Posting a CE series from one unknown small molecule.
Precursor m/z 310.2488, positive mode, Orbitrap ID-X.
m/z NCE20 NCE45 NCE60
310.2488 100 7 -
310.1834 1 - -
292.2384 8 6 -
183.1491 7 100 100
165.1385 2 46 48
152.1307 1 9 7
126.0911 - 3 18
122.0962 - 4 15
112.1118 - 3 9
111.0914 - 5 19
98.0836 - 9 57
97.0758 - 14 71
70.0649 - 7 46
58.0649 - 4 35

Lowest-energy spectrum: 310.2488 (C17H32N3O2+) on top. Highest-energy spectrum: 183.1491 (C10H19N2O+) on top.
ADDUCT	[M+H]+
FRAGMENTS	183.1491 C10H19N2O+; 165.1385 C10H17N2+; 126.0911 C7H12NO+; 122.0962 C8H12N+; 111.0914 C6H11N2+; 98.0836 C5H10N2+; 97.0758 C5H9N2+; 70.0649 C4H8N+
FORMULA	C17H31N3O2
SMILES	O=C(CN1CCN(CC(O)C2CC2)CC1)N1CCCCCC1
